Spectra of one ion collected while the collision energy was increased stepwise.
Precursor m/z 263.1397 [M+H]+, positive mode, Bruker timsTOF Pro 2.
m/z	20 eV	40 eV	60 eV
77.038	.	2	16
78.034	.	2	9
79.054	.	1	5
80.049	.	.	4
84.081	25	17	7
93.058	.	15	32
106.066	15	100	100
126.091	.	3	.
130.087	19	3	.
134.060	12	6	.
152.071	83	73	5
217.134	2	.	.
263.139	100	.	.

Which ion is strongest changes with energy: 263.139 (C14H19N2O3+) at the low end, 106.066 (C7H8N+) at the high end.
Fragments	152.071 C8H10NO2+, 134.060 C8H8NO+, 130.087 C6H12NO2+, 106.066 C7H8N+, 93.058 C6H7N+, 84.081 C5H10N+, 77.038 C6H5+
Formula	C14H18N2O3
Smiles	O=C(O)C1CCCCN1C(=O)CCc1ccncc1
